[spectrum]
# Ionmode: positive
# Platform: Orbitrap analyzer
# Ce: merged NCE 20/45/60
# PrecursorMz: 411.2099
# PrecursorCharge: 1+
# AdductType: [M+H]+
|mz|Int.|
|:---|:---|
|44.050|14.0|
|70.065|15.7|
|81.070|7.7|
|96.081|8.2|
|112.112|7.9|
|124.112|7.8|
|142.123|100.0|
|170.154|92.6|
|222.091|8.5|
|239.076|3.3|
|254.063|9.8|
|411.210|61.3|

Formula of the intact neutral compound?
C24H30N2O2S
Structural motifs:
ketone, alcohol, tertiary amine, aniline nitrogen, benzene ring, piperidine
Canonical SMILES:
CC(=O)c1ccc2c(c1)N(CCCN1CCC(CCO)CC1)c1ccccc1S2
Name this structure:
Piperacetazine
